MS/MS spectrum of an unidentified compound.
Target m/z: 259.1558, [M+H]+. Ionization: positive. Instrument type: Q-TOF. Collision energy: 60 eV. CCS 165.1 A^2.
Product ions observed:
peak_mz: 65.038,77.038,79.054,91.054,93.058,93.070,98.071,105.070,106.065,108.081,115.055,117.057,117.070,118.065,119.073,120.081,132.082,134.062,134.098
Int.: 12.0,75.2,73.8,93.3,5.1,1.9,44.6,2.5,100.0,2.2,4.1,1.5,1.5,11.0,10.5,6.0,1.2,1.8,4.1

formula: C14H18N4O
rdbe: 8
smiles: Cc1ccc(NC(=O)CCn2nc(C)nc2C)cc1
name: 3-(3,5-dimethyl-1H-1,2,4-triazol-1-yl)-N-(4-methylphenyl)propanamide
